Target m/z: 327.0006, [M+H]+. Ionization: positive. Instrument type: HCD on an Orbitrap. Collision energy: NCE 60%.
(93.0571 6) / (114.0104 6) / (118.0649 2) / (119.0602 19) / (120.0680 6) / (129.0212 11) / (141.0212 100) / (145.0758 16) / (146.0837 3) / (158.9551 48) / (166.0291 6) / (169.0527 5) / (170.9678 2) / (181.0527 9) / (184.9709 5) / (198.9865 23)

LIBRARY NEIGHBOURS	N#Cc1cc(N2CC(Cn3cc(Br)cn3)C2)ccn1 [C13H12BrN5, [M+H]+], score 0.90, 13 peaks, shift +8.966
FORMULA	C12H12BrClN4
FRAGMENTS	198.9865 C7H8BrN2+, 158.9551 C4H4BrN2+, 141.0212 C6H6ClN2+
SMILES	Clc1cnccc1N1CC(Cn2cc(Br)cn2)C1
